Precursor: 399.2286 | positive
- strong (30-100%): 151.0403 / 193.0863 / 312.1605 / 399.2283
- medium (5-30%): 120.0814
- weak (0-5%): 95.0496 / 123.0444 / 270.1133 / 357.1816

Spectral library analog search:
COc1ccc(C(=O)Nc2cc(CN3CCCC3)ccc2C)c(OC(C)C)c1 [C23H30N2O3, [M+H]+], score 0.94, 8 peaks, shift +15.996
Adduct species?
[M+H]+
Formulas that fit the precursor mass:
C23H30N2O4 (+1.9 ppm), C26H29F3 (-2.0 ppm), C21H32F2N2OS (+2.5 ppm), C20H40Cl2OS (+9.1 ppm), C19H34N4OS2 (+9.8 ppm); 67 CHNOPSFCl formulas within 10 ppm
Which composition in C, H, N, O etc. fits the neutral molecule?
C23H30N2O4
Functional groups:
amide; methoxy; tertiary amine; benzene ring; morpholine
Enter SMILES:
c1(OC)ccc(C(=O)Nc2cc(CN3CCOCC3)ccc2C)c(OC(C)C)c1
Instrument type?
Bruker timsTOF Pro 2
Which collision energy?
20/40/60 eV combined
CCS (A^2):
203.1
